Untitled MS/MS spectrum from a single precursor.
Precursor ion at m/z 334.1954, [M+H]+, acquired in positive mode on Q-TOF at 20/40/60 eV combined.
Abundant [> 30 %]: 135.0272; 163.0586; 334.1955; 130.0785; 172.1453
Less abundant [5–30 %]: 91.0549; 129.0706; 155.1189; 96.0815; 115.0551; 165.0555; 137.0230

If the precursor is [M+H]+, then M = 334.1954 - 1.0073 = 333.1881 Da.
Mass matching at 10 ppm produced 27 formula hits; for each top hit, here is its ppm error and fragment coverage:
C18H27N3OS +1.9 ppm, 97%
C10H23N9O4 +2.5 ppm, 79%
C14H27N3O6 -5.6 ppm, 73%
C11H24FN9S +6.6 ppm, 89%
The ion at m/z 155.1189 discriminates the candidates: C18H27N3OS gives C8H15N2O+, while C11H24FN9S offers no subformula.
Since C18H27N3OS explains more fragment intensity than any rival, it was chosen (+1.9 ppm, RDBE 7).
Main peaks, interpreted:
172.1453 C8H18N3O+, loss of C10H10S
163.0586 C10H11S+, loss of C8H17N3O
135.0272 C8H7S+, loss of C10H21N3O
130.0785 C10H10+, loss of C8H18N3OS
91.0549 C7H7+, loss of C11H21N3OS; benzyl/tropylium
Putative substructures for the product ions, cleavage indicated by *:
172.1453 *NC1CCN(CC(=O)NC)CC1
163.0586 *C1CCCSc2ccccc21
135.0272 *CCSc1ccccc1*
Confirmed: CNC(=O)CN1CCC(NC2CCCSc3ccccc32)CC1 (C18H27N3OS).
